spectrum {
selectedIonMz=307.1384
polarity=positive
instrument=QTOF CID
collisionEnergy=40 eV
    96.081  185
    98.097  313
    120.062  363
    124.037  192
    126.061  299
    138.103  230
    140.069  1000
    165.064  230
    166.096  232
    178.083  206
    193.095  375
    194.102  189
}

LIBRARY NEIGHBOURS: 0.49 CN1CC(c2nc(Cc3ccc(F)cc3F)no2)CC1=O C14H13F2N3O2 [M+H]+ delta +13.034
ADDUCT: [M+H]+
NEUTRAL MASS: 306.1304
FORMULA: C12H17F3N4O2
FRAGMENTS: 193.095 C8H12F3N2+, 166.096 C8H12N3O+, 140.069 C5H9F3N+, 120.062 C5H8F2N+, 98.097 C6H12N+
SMILES: Cc1nc(C(=O)N2CC(C)N(CC(F)(F)F)C(C)C2)no1
